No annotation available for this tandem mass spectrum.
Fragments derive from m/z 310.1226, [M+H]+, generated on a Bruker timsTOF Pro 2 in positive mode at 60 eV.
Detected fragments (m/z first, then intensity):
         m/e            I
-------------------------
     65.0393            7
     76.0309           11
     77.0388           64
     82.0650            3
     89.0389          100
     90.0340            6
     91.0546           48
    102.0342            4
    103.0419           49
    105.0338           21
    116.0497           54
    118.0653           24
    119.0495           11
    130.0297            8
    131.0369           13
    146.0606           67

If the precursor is [M+H]+, then M = 310.1226 - 1.0073 = 309.1153 Da.
38 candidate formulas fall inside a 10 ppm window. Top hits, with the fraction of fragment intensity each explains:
C22H15NO -0.1 ppm, 100%
C14H17ClFN5 -1.1 ppm, 100%
C14H19N3O3S +2.0 ppm, 100%
Explained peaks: C14H19N3O3S ties C22H15NO. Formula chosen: C14H19N3O3S (+2.0 ppm, RDBE 7).
Annotated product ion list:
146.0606 C9H8NO+, loss of C5H12N2O2S
131.0369 C8H5NO+, loss of C6H15N2O2S
118.0653 C8H8N+, loss of C6H12N2O3S
116.0497 C8H6N+, loss of C6H14N2O3S
105.0338 C7H5O+, loss of C7H15N3O2S
103.0419 C7H5N+, loss of C7H15N2O3S
91.0546 C7H7+, loss of C7H13N3O3S; benzyl/tropylium
89.0389 C7H5+, loss of C7H15N3O3S
77.0388 C6H5+, loss of C8H15N3O3S; phenyl
Everything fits c1c(CN2CCCC(S(N)(=O)=O)C2)ccc(C#N)c1OC, a C14H19N3O3S molecule.
Stereochemistry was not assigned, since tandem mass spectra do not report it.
